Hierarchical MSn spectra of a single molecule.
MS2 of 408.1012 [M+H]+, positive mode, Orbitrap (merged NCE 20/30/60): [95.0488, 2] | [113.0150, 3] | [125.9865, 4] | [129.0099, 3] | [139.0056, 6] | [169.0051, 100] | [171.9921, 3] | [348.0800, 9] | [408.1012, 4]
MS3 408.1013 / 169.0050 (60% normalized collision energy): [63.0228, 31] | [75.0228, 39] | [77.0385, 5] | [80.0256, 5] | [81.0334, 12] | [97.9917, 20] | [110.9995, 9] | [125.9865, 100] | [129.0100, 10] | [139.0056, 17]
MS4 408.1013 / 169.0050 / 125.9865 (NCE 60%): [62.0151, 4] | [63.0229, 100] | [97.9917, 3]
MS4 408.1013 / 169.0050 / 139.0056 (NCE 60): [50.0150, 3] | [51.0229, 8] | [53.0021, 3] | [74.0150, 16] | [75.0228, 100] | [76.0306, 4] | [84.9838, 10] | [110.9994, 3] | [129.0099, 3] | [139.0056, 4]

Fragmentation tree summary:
C20H20ClFNO5+, minus C12H14FNO3 gives C8H6ClO2+, minus C2H3O gives C6H3ClO+
Which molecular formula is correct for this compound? C20H19ClFNO5
Candidate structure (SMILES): COC(=O)C1CC(Oc2ccccc2F)CN1C(=O)c1cc(Cl)ccc1OC
